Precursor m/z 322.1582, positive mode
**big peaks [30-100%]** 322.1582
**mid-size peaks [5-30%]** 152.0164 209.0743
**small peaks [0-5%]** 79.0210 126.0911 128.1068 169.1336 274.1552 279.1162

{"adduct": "[M+H]+", "neutral_mass": "321.1511", "candidate_formulas": "C16H23N3O2S (-0.5 ppm), C16H20F5N (-2.1 ppm), C13H21F2N3O4 (+2.8 ppm), C11H18F3N7O (-4.9 ppm); 16 CHNOPSFCl formulas within 5 ppm", "formula": "C16H23N3O2S", "fragments": "274.1552 C15H20N3O2+; 209.0743 C10H13N2OS+; 152.0164 C7H6NOS+", "neutral_losses": "CH4S (methanethiol) to 274.1552", "smiles": "CSc1ncccc1C(=O)N1CCCN(C2CCOC2)CC1", "instrument": "Orbitrap ID-X", "collision_energy": "NCE 20"}
